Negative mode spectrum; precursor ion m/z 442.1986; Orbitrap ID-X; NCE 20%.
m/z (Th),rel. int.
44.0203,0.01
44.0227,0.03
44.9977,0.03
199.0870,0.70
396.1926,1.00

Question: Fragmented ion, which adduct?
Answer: [M+HCOO]-
Question: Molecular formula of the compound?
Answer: C22H27N3O4
Question: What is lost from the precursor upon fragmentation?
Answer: CH2O2 (formic acid from the adduct) to 396.1926
Question: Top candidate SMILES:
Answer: Cc1cc(Oc2ccncc2)ccc1NC(=O)NCC12CCC(CO)(CC1)OC2
